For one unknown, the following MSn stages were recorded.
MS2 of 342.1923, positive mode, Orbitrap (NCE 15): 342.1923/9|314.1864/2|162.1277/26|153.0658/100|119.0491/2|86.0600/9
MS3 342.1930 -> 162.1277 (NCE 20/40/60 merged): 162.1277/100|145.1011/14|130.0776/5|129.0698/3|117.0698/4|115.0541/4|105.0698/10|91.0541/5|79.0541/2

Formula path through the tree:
C18H24N5O2+ -(C7H8N4O2)-> C11H16N+
1. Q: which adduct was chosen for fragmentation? [M+H]+
2. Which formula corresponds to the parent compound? C18H23N5O2
3. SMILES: Cc1ccccc1C1CCN(C(=O)c2cn(CC(=O)N(C)C)nn2)C1
